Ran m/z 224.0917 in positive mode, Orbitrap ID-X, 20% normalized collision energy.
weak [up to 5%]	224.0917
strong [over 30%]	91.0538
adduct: [M+H]+
candidate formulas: C11H13NO4 (-0.2 ppm), C9H15F2NOS (+0.8 ppm), C6H14ClN5O2 (+3.7 ppm)
formula: C11H13NO4
precursor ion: C11H14NO4+
smiles: NC(CC(=O)OCc1ccccc1)C(=O)O
name: H-Asp(OBzl)-OH
